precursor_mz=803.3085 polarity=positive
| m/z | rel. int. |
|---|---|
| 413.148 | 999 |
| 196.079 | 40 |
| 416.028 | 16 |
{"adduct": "[2M+Na]+", "formula": "C23H22N2O4", "fragments": "413.148 C23H22N2NaO4+", "instrument": "Bruker timsTOF Pro 2", "collision_energy": "40 eV", "ccs": "264.9"}
